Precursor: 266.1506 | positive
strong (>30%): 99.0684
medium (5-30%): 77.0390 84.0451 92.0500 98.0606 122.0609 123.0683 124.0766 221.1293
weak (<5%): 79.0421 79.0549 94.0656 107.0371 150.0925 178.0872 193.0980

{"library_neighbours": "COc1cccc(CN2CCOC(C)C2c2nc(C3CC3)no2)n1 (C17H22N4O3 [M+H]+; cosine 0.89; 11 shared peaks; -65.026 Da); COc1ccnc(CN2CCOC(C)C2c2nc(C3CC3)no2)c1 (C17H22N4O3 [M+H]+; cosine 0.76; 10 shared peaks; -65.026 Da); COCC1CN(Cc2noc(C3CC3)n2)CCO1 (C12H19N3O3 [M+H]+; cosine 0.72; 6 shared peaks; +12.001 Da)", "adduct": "[M+H]+", "neutral_mass": "265.1426", "formula": "C13H19N3O3", "neutral_losses": "CH3NO (formamide (or NH3 + CO)) to 221.1293", "smiles": "COc1cccc(CN2CCOC(C)C2C(N)=O)n1", "instrument": "Bruker timsTOF Pro 2", "collision_energy": "40 eV"}
